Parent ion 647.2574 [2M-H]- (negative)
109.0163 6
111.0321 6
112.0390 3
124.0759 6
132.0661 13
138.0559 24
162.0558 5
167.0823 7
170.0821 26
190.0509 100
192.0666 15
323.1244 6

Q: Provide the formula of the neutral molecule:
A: C15H20N2O6
Q: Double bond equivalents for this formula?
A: 7
Q: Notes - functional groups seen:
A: carboxylic acid; amide; lactam; methoxy; furan
Q: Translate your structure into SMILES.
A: COCCN(CC(=O)O)C(=O)C1CC(=O)N(Cc2ccco2)C1
Q: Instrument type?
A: Bruker timsTOF Pro 2
Q: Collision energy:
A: 60 eV
Q: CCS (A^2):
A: 242.4
